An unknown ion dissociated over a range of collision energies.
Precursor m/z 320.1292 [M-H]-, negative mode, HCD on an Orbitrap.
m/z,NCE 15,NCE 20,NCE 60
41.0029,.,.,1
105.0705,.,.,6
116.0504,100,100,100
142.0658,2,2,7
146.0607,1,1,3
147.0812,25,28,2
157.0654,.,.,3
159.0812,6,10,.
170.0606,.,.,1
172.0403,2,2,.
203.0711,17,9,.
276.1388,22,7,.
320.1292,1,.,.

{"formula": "C20H19NO3", "smiles": "Cc1ccc(C(=O)CC(C(=O)O)c2c[nH]c3ccccc23)c(C)c1", "name": "Auxinole"}
